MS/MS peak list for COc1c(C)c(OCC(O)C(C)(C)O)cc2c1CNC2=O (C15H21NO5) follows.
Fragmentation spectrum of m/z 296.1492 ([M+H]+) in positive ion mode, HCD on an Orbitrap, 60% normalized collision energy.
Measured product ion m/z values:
206.0818  494;
194.0816  454;
176.0710  706;
161.0473  492;
151.0755  627;
148.0757  753;
146.0602  864;
133.0522  357;
121.0647  1000;
119.0491  412;
118.0650  645;
91.0541  835
